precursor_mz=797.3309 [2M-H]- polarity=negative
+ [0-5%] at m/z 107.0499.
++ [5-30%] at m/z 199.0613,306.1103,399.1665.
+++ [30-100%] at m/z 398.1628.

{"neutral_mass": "399.1695", "formula": "C23H21N5O2", "precursor_ion": "C46H41N10O4-", "fragments": "398.1628 C23H20N5O2-; 199.0613 C10H7N4O-; 107.0499 C7H7O-", "groups": "amide, benzene ring, pyridine", "smiles": "Cc1n[nH]c(-c2ccc(NC(=O)Cc3cccc(OCc4cccnc4)c3)cc2)n1", "instrument": "Bruker timsTOF Pro 2", "collision_energy": "stepped 20/40/60 eV", "ccs": "285.8"}
